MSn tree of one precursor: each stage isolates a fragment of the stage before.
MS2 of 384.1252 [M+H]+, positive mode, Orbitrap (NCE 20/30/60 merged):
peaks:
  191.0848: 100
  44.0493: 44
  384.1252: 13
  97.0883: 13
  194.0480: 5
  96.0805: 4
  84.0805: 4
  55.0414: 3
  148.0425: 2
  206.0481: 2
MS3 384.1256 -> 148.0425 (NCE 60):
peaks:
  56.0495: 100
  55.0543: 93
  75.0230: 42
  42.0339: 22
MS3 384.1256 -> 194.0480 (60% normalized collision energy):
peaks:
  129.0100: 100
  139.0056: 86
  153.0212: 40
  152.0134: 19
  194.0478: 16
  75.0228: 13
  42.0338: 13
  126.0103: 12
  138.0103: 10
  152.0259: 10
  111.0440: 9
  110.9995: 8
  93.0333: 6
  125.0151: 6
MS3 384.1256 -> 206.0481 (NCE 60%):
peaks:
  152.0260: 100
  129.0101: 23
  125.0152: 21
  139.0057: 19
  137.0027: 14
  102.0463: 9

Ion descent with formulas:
C16H23ClN5O2S+ -(C11H13ClN4)-> C5H10NO2S+
C16H23ClN5O2S+ -(C7H14N2O2S)-> C9H9ClN3+
C16H23ClN5O2S+ -(C6H14N2O2S)-> C10H9ClN3+
- Empirical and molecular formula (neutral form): C16H22ClN5O2S
- Deduced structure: CNS(=O)(=O)C1CCN(Cc2nnc(-c3ccc(Cl)cc3)n2C)CC1
